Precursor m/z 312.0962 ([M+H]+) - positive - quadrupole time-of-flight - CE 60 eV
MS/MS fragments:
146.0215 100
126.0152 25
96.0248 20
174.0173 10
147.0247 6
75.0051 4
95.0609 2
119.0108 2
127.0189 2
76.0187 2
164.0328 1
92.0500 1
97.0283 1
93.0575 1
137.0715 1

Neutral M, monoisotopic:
311.0882
Which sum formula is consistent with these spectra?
C14H12F3N3O2
functional_groups:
amide, methoxy, pyridine, trifluoromethyl
In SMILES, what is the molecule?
COc1ncc(C)cc1NC(=O)c1ccc(C(F)(F)F)nc1
